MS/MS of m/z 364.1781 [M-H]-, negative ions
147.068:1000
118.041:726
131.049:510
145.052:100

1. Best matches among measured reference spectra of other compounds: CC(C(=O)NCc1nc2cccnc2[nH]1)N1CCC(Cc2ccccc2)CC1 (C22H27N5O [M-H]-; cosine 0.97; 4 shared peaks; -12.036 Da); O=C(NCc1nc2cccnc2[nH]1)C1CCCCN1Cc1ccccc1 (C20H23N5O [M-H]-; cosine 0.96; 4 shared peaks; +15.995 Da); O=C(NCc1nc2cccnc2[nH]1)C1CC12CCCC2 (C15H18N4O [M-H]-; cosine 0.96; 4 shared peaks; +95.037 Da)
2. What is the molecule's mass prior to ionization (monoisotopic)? 365.1852
3. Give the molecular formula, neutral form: C20H23N5O2
4. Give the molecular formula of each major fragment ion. 147.068 C7H7N4-, 131.049 C9H7O-, 118.041 C6H4N3-
5. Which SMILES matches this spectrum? O=C(NCc1nc2cccnc2[nH]1)C(c1ccccc1)N1CCC(O)CC1
6. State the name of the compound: 2-(4-hydroxypiperidin-1-yl)-N-({3H-imidazo[4,5-b]pyridin-2-yl}methyl)-2-phenylacetamide
7. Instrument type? Bruker timsTOF Pro 2
8. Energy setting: 60 eV
9. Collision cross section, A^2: 190.2
